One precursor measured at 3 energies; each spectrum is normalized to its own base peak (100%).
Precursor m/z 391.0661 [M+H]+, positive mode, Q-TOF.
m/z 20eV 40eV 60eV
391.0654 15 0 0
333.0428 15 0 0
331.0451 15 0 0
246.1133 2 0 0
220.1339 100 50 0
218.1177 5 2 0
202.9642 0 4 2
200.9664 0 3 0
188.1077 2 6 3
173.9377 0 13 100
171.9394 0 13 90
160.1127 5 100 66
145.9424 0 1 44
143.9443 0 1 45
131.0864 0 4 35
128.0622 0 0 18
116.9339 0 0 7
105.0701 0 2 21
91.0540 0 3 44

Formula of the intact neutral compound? C18H19BrN2O3. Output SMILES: COC(=O)C1(c2ccccc2)CCN(C(=O)c2cc(Br)c[nH]2)CC1.
